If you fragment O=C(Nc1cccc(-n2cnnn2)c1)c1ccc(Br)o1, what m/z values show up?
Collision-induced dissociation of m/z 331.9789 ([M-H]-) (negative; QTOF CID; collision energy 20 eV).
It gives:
78.919(42%)[Br-] 142.041(8%) 158.037(76%)
168.057(5%) 196.052(15%) 224.046(14%)
303.973(19%) 331.979(100%)[C12H7BrN5O2-]
